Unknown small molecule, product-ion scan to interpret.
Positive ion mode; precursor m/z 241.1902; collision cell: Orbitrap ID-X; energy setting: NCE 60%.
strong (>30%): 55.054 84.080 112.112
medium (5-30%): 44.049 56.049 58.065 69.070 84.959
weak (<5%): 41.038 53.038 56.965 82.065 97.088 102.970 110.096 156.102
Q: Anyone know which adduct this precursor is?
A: [M+H]+
Q: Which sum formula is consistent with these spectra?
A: C13H24N2O2
Q: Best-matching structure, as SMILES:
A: C1CN(C2CCN(CC)CC2)CCC1C(=O)O
